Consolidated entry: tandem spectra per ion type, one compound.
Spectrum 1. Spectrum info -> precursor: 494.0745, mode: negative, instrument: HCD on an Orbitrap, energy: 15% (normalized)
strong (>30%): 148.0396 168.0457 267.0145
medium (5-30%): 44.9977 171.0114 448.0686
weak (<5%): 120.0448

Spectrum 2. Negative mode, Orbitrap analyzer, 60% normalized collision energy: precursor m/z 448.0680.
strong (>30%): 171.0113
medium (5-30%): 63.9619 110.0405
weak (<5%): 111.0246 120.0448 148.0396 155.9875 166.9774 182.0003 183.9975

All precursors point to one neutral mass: 449.0763 from 494.0745 as [M+HCOO]-, 449.0753 from 448.0680 as [M-H]-.
{"formula": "C21H20FNO5S2", "fragments": "from the [M+HCOO]- precursor, 448.0686 C21H19FNO5S2-; 267.0145 C12H11O3S2-; 171.0114 C7H7O3S-; 120.0448 C7H6NO-", "smiles": "COc1ccc(S(=O)(=O)C(CNC(=O)COc2ccccc2F)c2cccs2)cc1"}
